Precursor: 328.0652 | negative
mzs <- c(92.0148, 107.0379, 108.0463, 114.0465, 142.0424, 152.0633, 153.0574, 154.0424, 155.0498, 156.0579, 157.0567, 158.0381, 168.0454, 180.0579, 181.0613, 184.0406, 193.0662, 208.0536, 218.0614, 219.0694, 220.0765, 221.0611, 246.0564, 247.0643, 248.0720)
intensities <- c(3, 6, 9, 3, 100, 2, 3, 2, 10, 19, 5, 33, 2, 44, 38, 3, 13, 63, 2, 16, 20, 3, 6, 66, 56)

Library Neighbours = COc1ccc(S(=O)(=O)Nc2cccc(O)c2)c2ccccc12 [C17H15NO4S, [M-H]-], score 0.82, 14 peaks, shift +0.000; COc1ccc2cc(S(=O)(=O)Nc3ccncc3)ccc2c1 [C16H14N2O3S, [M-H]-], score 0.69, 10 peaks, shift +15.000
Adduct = [M-H]-
Formula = C17H15NO4S
Fragments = 156.0579 C11H8O-, 155.0498 C11H7O-, 142.0424 C10H6O-, 108.0463 C6H6NO-, 107.0379 C6H5NO-
Smiles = COc1ccc2cc(S(=O)(=O)Nc3cccc(O)c3)ccc2c1
Instrument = Bruker timsTOF Pro 2
Collision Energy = 60 eV
Ccs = 179.6
